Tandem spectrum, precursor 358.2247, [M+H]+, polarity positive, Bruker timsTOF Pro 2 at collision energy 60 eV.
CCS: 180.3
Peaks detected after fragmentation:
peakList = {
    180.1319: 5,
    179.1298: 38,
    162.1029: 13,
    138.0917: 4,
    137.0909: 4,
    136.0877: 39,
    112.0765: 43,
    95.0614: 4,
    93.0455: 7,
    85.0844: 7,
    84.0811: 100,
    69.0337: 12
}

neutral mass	357.2165
diagnostic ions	84.0811 = tetrahydropyridinium (piperidine type)
formula	C19H27N5O2
smiles	Cc1nccc(N2CCN(C(=O)C3CCCN(C(=O)C4CC4)C3)CC2)n1
